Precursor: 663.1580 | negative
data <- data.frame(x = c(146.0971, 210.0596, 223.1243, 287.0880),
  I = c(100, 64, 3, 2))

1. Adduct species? [2M-H]-
2. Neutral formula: C16H16N2O4S
3. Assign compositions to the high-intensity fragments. 210.0596 C10H12NO2S-; 146.0971 C10H12N-
4. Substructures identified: carboxylic acid; aniline nitrogen; sulfonamide; benzene ring; pyridine
5. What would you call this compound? 2-[(3,3-dimethyl-2,3-dihydro-1H-indol-1-yl)sulfonyl]pyridine-4-carboxylic acid
6. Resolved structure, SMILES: CC1(C)CN(S(=O)(=O)c2cc(C(=O)O)ccn2)c2ccccc21
7. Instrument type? Bruker timsTOF Pro 2
8. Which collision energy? 60 eV
9. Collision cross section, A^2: 243.9
